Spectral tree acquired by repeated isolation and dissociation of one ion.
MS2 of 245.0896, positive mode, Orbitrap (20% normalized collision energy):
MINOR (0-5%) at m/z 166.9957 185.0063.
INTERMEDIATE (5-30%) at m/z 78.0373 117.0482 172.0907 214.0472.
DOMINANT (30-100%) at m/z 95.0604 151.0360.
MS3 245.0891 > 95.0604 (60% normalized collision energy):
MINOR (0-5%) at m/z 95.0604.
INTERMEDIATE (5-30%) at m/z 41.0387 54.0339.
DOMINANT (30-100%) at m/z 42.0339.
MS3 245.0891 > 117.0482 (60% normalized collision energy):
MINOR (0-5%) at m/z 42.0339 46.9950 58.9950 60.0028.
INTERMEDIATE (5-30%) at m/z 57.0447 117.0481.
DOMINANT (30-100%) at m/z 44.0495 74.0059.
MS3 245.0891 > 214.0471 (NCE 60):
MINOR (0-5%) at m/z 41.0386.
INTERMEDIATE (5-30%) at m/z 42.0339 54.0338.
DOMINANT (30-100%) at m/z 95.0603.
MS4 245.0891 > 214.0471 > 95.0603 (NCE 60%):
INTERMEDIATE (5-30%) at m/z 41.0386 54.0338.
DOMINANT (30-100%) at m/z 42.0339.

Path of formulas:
C9H17N4S2+ -(C4H10N2S2)-> C5H7N2+
C9H17N4S2+ -(C5H8N2S)-> C4H9N2S+
C9H17N4S2+ -(CH5N)-> C8H12N3S2+ -(C3H5NS2)-> C5H7N2+
1. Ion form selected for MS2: [M+H]+
2. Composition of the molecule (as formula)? C9H16N4S2
3. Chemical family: Organoheterocyclic compounds > Azoles > Imidazoles
4. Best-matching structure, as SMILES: CN=C(S)NCCSCc1nc[nH]c1C
5. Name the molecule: Metiamide
